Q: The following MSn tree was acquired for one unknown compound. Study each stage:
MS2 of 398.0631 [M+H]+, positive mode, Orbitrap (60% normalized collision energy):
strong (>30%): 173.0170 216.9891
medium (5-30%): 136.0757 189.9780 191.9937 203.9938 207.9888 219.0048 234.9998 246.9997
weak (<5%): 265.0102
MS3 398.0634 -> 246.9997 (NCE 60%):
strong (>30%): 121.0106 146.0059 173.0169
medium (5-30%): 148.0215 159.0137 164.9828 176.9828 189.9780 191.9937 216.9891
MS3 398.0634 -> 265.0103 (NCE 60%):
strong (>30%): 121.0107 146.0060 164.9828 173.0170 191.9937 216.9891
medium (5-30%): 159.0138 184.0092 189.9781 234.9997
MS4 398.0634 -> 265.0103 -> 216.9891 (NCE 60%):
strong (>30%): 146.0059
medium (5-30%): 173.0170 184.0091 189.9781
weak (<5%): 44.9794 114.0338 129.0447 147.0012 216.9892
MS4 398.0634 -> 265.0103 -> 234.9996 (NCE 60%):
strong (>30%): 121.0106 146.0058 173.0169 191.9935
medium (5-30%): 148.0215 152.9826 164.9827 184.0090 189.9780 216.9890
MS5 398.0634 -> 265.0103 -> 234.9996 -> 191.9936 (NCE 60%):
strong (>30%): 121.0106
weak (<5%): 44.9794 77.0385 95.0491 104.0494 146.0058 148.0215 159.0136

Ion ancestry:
C19H16N3O3S2+ -(C8H9NO2)-> C11H7N2OS2+
Q: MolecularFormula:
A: C19H15N3O3S2
Q: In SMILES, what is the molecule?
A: COc1ccccc1NC(=O)Cn1cnc2scc(-c3cccs3)c2c1=O
